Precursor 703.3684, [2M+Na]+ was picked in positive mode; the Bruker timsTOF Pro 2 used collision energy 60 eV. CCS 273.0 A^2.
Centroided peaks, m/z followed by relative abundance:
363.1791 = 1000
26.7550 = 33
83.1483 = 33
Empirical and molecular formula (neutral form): C19H24N4O2.
